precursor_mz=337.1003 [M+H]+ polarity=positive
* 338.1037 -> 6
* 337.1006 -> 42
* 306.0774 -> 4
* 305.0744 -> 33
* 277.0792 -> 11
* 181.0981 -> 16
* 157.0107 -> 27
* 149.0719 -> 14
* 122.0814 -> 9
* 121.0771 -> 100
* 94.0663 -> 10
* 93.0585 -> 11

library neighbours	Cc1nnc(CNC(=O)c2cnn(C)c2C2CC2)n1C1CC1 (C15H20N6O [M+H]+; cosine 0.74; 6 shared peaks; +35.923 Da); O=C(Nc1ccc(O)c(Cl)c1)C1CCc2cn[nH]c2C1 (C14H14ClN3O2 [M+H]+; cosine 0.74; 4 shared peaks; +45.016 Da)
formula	C16H14F2N2O4
fragments	305.0744 C15H11F2N2O3+; 277.0792 C14H11F2N2O2+; 157.0107 C7H3F2O2+
neutral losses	CH4O (methanol) to 305.0744
rdbe	10
smiles	COC(=O)N(C)c1ccc(NC(=O)c2c(O)cc(F)cc2F)cc1
instrument	Bruker timsTOF Pro 2
collision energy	20/40/60 eV combined
ccs	180.8
